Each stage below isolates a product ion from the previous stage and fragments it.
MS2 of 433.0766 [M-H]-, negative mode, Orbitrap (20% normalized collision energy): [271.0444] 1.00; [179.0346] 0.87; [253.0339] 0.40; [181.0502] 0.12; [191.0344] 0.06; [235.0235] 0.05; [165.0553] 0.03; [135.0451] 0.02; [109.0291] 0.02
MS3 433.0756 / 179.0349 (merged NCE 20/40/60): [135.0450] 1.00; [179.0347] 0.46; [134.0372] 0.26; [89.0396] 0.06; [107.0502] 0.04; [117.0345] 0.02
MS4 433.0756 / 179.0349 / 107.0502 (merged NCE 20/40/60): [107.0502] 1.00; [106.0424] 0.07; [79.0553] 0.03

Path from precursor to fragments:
C20H17O11-, minus C11H10O7 gives C9H7O4-, minus C2O3 gives C7H7O-
formula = C20H18O11
class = Cinnamic acids and derivatives / Hydroxycinnamic acids and derivatives
np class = Shikimates and Phenylpropanoids; Phenylpropanoids (C6-C3); Cinnamic acids and derivatives
name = Fukinolic acid
smiles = c1(O)ccc(CC(O)(C(=O)O)C(OC(=O)C=Cc2ccc(O)c(O)c2)C(=O)O)cc1O
